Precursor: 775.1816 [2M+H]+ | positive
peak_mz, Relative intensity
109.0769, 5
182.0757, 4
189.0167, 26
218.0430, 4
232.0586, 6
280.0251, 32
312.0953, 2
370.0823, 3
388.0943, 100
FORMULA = C16H16F3N3O3S
NAME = 3-(1-methyl-1H-pyrazol-4-yl)-4-[4-(trifluoromethoxy)benzoyl]-1lambda4-thiomorpholin-1-one
SMILES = Cn1cc(C2CS(=O)CCN2C(=O)c2ccc(OC(F)(F)F)cc2)cn1
INSTRUMENT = Bruker timsTOF Pro 2
COLLISION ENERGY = 20/40/60 eV combined
CCS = 267.4
